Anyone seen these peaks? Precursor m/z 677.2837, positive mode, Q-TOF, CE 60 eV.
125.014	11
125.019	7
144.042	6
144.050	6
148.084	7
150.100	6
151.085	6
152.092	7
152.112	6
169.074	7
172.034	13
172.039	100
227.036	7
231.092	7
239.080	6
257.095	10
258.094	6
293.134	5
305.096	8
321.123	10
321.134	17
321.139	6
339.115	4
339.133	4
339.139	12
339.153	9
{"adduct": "[2M+H]+", "formula": "C18H18N4O3", "precursor_ion": "C36H37N8O6+", "groups": "amide, benzene ring, pyridine, pyrazole", "smiles": "Cn1nccc1C1OCCC1NC(=O)c1cc(O)nc2ccccc12", "name": "2-hydroxy-N-[(2S,3S)-2-(1-methyl-1H-pyrazol-5-yl)oxolan-3-yl]quinoline-4-carboxamide"}
